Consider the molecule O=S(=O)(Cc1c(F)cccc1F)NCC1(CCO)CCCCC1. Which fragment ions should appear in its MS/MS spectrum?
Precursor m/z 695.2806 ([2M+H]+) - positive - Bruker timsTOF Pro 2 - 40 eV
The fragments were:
m/e & abundance & assignment \\
266.172 & 999 &  \\
204.106 & 50 & C9H18NO2S+ \\
186.095 & 90 & C9H16NOS+ \\
184.109 & 201 &  \\
140.144 & 222 & C9H18N+ \\
139.112 & 25 & C9H15O+ \\
138.128 & 363 & C9H16N+ \\
123.117 & 42 & C9H15+ \\
100.077 & 28 & C5H10NO+ \\
Ion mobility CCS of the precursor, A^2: 245.8
